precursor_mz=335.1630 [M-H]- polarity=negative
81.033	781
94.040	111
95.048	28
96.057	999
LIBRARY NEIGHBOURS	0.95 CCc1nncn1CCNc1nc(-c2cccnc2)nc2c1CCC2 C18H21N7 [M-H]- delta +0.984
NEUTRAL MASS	336.1710
FORMULA	C15H21FN6O2
FRAGMENTS	96.057 C4H6N3-, 94.040 C4H4N3-, 81.033 C5H5O-
SMILES	Cc1cc(CN2CC(F)CC2CNC(=O)Nc2ccnn2C)on1
INSTRUMENT	Bruker timsTOF Pro 2
COLLISION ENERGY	60 eV
CCS	187.8
